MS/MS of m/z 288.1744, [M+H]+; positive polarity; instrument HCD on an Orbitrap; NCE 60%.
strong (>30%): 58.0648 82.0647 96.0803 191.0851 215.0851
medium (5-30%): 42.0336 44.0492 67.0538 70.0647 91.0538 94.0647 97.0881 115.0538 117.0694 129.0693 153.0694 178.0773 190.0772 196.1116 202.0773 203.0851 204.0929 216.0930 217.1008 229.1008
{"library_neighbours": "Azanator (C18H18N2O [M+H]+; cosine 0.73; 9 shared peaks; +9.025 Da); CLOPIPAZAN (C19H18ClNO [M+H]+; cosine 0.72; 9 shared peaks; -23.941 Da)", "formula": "C21H21N", "fragments": "215.0851 C17H11+, 202.0773 C16H10+, 191.0851 C15H11+, 96.0803 C6H10N+, 82.0647 C5H8N+, 70.0647 C4H8N+, 67.0538 C5H7+, 58.0648 C3H8N+", "name": "Cyproheptadine", "smiles": "c12ccccc1C=Cc1ccccc1C2=C1CCN(C)CC1"}
